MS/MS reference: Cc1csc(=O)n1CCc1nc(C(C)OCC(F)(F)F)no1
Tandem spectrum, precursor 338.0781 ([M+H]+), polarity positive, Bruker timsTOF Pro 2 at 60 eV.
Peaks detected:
70.0296; 7 / 73.0109; 4 / 81.0153; 3 "C2H3F2O+" / 83.0109; 41 "C2H2F3+" / 88.0217; 11 "C3H6NS+" / 93.0583; 3 / 100.0218; 4 "C4H6NS+" / 116.0170; 100 "C4H6NOS+" / 123.0559; 53 "C6H7N2O+" / 127.0370; 56 "C4H6F3O+"
CCS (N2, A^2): 165.2
